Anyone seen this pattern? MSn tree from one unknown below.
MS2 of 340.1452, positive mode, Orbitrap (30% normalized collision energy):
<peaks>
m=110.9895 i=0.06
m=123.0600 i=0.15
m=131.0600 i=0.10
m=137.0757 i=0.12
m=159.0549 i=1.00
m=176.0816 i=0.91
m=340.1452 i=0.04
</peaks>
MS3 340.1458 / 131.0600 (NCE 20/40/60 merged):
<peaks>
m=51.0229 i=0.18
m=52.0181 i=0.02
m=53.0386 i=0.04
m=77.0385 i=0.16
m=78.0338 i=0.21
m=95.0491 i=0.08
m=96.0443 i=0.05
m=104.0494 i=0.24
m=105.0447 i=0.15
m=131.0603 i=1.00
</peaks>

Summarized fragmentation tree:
C19H19FN3O2+, minus C11H12FNO2 gives C8H7N2+
Ion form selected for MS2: [M+H]+
Formula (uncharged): C19H18FN3O2
Proposed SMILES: Cc1cc(CCC(=O)NCc2nccnc2-c2ccoc2)ccc1F
